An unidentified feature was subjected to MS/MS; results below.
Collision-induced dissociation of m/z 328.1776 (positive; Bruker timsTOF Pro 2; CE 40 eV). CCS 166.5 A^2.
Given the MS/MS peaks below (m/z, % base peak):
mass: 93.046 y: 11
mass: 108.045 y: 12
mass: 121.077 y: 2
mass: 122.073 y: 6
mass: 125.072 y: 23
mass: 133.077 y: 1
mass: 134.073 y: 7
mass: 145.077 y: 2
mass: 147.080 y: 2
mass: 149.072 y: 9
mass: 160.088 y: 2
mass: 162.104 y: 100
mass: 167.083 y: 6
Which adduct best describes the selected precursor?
[M+H]+
So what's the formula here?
C17H21N5O2
Molecular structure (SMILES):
CC(=O)NCc1cc(OC2CCN(c3ccnc(C)n3)C2)ccn1
